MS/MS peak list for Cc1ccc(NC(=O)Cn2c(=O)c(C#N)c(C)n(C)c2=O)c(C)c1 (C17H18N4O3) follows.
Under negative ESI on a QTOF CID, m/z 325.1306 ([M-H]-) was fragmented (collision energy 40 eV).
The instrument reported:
# strong, over 30%
79.030,121.040,203.082
# medium, 5 to 30%
64.006,164.046,325.130,120.033,204.041
